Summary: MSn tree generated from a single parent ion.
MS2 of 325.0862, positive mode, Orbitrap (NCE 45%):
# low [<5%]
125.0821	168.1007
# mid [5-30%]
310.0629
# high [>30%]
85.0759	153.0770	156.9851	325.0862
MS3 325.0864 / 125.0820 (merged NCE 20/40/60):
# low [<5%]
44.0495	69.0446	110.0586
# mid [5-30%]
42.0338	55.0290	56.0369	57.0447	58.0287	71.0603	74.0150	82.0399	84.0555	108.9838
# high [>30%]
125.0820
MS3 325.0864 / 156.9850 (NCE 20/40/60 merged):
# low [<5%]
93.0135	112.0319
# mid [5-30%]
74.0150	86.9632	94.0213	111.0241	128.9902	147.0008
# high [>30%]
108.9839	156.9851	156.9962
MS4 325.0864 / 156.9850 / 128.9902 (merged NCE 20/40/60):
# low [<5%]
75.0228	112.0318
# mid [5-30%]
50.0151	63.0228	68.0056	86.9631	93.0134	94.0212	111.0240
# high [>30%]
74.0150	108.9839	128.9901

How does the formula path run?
C14H15ClFN4O2+, minus C9H6ClFO2 gives C5H9N4+
C14H15ClFN4O2+, minus C7H12N4O gives C7H3ClFO+, minus CO gives C6H3ClF+
Question: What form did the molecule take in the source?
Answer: [M+H]+
Question: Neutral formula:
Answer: C14H14ClFN4O2
Question: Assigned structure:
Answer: COc1ncc(NC(=O)c2ccc(F)cc2Cl)c(N(C)C)n1
